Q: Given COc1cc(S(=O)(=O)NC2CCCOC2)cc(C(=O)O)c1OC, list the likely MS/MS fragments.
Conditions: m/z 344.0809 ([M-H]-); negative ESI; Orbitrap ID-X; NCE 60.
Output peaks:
63.9619 61 O2S-
64.9697 57 HO2S-
92.0260 3
93.0339 8
107.0372 16
109.0289 100
122.0606 17
156.9957 20
164.0380 35 C5H10NO3S-
170.9984 4
171.0119 7 C7H7O3S-
186.0223 8 C7H8NO3S-
